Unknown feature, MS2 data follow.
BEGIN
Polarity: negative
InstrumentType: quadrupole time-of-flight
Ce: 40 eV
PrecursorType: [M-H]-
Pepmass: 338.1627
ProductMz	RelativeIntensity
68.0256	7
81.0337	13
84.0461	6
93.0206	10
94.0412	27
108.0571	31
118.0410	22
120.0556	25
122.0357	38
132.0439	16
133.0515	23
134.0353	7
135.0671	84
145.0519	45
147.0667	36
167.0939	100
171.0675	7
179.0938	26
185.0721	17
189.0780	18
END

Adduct [M-H]- -> M = 338.1627 + 1.0073 = 339.1700 Da
Formula: C18H21N5O2, +1.3 ppm, RDBE 11 (one of 33 candidates at 10 ppm).
Consistent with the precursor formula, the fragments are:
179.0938 C8H11N4O-, loss of C10H9NO
167.0939 C7H11N4O-, loss of C11H9NO
147.0667 C7H7N4-, loss of C11H13NO2
145.0519 C7H5N4-, loss of C11H15NO2
135.0671 C6H7N4-, loss of C12H13NO2
122.0357 C5H4N3O-, loss of C13H16N2O
120.0556 C6H6N3-, loss of C12H14N2O2
108.0571 C5H6N3-, loss of C13H14N2O2
94.0412 C4H4N3-, loss of C14H16N2O2
Assign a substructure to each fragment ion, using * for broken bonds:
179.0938 *CN1CC(OC)CC1c1ncn[nH]1
167.0939 *N1CC(OC)CC1c1ncn[nH]1
147.0667 *CN1CC(*)CC1c1ncn[nH]1
135.0671 *C1CC(c2ncn[nH]2)N(*)C1
The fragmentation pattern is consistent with Cc1ccc(-c2cc(CN3CC(OC)CC3c3ncn[nH]3)on2)cc1, formula C18H21N5O2.
